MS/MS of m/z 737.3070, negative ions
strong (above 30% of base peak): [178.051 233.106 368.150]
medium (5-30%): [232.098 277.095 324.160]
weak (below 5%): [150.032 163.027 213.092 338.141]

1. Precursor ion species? [2M-H]-
2. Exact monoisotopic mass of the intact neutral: 369.1576
3. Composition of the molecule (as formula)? C21H23NO5
4. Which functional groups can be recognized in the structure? carboxylic acid; amide; methoxy; benzene ring; pyrrolidine
5. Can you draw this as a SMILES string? COc1cc(C(=O)N2CCC(C)(C(=O)O)C2)ccc1OCc1ccccc1
6. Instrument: Bruker timsTOF Pro 2
7. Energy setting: 60 eV
8. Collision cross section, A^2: 267.9
